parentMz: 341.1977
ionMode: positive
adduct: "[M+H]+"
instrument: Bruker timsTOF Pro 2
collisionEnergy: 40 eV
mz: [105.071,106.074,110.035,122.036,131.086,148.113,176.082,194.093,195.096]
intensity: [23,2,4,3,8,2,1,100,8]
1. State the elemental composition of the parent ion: C19H25N4O2+
2. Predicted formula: C19H24N4O2
3. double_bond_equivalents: 10
4. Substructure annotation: urea; benzene ring; pyrazole
5. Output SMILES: O=C(Nc1ccnn1CC1CCOC1)N1CCCc2ccccc2C1
